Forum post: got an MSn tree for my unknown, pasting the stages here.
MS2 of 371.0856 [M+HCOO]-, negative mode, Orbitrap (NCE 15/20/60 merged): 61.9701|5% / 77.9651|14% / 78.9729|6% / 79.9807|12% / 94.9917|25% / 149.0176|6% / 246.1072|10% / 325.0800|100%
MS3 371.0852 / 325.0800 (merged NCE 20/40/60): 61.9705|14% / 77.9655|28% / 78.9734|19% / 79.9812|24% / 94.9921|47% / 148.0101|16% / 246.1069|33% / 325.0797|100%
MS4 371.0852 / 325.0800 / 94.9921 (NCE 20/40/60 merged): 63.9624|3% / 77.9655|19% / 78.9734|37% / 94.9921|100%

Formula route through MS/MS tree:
C14H19N4O4S2-, minus CH2O2 gives C13H17N4O2S2-, minus C13H14N2S gives H3N2O2S-
1. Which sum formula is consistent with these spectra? C13H18N4O2S2
2. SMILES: NS(=O)(=O)NCC1CCCN(c2nc3ccccc3s2)C1
